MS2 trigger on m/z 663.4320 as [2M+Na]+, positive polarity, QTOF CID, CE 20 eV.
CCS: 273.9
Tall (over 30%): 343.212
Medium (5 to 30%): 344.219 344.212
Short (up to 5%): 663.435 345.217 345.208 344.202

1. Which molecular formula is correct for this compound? C17H28N4O2
